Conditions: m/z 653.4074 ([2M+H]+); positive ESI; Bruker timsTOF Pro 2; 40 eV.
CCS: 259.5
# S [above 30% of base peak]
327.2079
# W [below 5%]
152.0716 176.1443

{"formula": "C20H26N2O2", "fragments": "327.2079 C20H27N2O2+", "smiles": "Cc1noc(C)c1CCC(=O)N1CC(c2ccccc2)(C(C)C)C1"}
